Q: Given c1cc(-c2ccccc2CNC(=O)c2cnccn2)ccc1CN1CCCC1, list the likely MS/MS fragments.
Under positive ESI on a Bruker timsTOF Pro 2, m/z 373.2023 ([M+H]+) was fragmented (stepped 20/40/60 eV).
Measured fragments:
178.0785[0.32] C14H10+
179.0862[1.00] C14H11+
194.0969[0.03] C14H12N+
302.1289[0.12] C19H16N3O+
373.2031[0.46] C23H25N4O+
